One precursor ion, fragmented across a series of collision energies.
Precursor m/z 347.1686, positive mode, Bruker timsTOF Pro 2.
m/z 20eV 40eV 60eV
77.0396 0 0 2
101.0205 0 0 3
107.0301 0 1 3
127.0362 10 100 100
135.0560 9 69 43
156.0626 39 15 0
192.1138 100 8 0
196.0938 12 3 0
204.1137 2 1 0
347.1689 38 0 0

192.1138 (C10H14N3O+) is most intense at low collision energy but is overtaken by 127.0362 (C7H5F2+) at high collision energy.
Question: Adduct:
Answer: [M+H]+
Question: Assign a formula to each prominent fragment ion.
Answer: 196.0938 C11H12F2N+, 192.1138 C10H14N3O+, 156.0626 C8H8F2N+, 135.0560 C7H7N2O+, 127.0362 C7H5F2+
Question: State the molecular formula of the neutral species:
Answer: C18H20F2N4O
Question: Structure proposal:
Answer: O=C(NCC1CCN1Cc1cc(F)ccc1F)c1n[nH]c2c1CCC2
